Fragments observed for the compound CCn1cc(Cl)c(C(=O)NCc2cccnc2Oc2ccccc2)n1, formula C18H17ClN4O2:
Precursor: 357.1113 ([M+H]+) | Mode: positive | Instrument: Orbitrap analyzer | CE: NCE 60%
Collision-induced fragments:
strong (>30%): 184.0757 129.0698 156.0807
medium (5-30%): 183.0680 166.0652 96.0443 128.0620 167.0730
